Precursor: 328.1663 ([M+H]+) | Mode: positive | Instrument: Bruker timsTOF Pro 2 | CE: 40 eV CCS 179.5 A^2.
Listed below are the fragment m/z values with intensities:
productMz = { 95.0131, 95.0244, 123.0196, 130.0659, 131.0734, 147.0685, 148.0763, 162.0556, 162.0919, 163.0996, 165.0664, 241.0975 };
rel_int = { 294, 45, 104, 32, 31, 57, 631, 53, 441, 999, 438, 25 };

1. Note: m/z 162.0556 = C9H8NO2+
2. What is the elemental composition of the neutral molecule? C18H21N3O3
3. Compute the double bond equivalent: 10
4. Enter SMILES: CCCn1nc(C(=O)N2CCCc3cc(OC)ccc32)ccc1=O
